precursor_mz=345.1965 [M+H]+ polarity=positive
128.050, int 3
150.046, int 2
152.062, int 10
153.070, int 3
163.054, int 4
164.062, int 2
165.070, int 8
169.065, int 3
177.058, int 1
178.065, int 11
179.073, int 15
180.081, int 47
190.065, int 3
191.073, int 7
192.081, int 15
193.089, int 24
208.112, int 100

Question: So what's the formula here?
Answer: C23H24N2O
Question: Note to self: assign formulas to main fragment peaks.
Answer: 208.112 C15H14N+, 193.089 C14H11N+, 180.081 C13H10N+
Question: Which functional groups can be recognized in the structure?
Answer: methoxy, secondary amine, benzene ring, indole
Question: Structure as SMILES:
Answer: CCn1c2ccccc2c2cc(CNCc3ccccc3OC)ccc21
Question: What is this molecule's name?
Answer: HLCL-61
Question: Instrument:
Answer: Orbitrap ID-X, MSn scans merged into one pseudo-MS2
Question: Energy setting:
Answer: NCE 15/20/40/60 merged
